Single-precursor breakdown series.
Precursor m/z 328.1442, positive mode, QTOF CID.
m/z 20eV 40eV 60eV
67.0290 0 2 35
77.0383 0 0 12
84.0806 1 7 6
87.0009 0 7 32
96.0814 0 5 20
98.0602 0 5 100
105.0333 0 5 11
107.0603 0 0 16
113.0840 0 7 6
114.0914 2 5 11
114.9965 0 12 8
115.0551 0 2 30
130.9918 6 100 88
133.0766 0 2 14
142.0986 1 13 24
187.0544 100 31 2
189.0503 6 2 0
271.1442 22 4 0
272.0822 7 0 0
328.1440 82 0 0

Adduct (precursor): [M+H]+
Major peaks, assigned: 187.0544 C7H11N2O2S+; 142.0986 C6H12N3O+; 130.9918 C3H3N2O2S+; 114.9965 C3H3N2OS+; 107.0603 C6H7N2+; 87.0009 C2H3N2S+; 67.0290 C3H3N2+
Formula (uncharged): C13H21N5O3S
Predicted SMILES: CCC(C)n1cnc(S(=O)(=O)Nc2noc(C(C)(C)C)n2)c1
